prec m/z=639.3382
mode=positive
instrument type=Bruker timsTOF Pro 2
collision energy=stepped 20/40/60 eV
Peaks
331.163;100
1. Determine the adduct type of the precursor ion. [2M+Na]+
2. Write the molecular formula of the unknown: C16H24N2O4
3. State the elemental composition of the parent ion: C32H48N4NaO8+
4. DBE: 6
